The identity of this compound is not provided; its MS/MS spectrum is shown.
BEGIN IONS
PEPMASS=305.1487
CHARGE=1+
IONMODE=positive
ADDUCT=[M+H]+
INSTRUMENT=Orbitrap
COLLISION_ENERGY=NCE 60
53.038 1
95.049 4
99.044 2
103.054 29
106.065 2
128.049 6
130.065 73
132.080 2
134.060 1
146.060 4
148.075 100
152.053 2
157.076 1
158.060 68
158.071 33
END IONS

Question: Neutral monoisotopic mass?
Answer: 304.1423
Question: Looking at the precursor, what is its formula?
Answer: C16H21N2O4+
Question: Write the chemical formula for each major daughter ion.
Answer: 158.060 C10H8NO+, 130.065 C9H8N+, 128.049 C9H6N+
Question: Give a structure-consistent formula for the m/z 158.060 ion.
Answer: C10H8NO+
Question: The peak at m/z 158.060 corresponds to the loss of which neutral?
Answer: C6H13NO3
Question: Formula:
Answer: C16H20N2O4
Question: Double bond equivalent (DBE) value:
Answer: 8
Question: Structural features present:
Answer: carboxylic acid; amide; methoxy; benzene ring; indole
Question: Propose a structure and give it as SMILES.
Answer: COCC(C)(CC(=O)O)NC(=O)c1cccc2c1ccn2C
